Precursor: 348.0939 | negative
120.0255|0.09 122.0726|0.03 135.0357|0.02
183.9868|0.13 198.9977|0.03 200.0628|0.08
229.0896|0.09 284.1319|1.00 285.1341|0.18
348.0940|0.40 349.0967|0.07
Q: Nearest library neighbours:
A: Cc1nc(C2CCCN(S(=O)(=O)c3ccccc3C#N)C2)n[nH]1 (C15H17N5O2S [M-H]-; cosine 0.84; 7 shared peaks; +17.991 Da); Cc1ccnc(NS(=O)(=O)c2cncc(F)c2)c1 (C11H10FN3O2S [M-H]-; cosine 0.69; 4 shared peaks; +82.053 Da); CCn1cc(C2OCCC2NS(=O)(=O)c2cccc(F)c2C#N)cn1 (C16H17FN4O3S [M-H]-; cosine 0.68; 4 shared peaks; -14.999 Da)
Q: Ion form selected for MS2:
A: [M-H]-
Q: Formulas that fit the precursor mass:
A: C9H15F4N5O5 (+0.7 ppm), C15H16FN5O2S (+0.9 ppm), C18H21ClNO2P (+3.8 ppm); 83 CHNOPSFCl formulas within 10 ppm
Q: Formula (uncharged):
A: C15H16FN5O2S
Q: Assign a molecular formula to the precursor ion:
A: C15H15FN5O2S-
Q: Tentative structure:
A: CN1CCN(S(=O)(=O)c2ccc(F)cc2C#N)CC1c1ncc[nH]1
Q: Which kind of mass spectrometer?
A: Bruker timsTOF Pro 2
Q: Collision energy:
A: 20 eV
Q: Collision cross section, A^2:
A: 169.9
